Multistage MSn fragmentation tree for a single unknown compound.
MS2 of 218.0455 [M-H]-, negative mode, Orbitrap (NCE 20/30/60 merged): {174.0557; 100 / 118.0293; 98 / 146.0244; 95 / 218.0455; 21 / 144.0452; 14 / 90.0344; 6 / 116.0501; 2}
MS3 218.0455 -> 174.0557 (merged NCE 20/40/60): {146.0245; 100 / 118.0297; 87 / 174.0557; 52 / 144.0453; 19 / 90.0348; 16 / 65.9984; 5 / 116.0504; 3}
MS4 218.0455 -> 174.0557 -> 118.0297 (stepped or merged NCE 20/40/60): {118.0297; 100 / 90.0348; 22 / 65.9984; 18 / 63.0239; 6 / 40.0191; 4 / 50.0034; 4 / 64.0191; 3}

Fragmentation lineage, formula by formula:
C11H8NO4- -(CO2)-> C10H8NO2- -(C3H4O)-> C7H4NO-
1. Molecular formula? C11H9NO4
2. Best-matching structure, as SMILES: O=C(O)c1cc2cc3c(cc2[nH]1)OCCO3
